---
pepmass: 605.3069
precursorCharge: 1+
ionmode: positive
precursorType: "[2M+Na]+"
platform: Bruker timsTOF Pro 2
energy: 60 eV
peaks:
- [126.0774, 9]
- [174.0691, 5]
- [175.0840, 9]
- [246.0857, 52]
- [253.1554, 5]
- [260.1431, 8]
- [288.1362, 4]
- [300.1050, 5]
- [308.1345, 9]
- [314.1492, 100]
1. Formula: C15H21N3O3
2. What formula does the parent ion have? C30H42N6NaO6+
3. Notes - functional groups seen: amide, lactam, piperazine
4. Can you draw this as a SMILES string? O=C(C(=O)N1CCC12CCC2)N1CCN(C2CC2)C(=O)C1
